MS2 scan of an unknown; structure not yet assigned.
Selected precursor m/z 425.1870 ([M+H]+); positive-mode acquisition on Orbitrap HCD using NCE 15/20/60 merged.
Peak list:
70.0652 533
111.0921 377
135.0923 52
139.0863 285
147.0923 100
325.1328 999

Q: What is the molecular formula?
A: C19H28N4O5S
Q: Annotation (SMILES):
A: CN1c2ccccc2N(CCNC(=O)C2CCCN2C(=O)OC(C)(C)C)S1(=O)=O
